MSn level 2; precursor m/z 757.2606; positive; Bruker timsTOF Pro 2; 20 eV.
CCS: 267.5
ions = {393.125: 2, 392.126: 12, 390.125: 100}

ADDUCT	[2M+Na]+
FORMULA	C20H21N3O2S
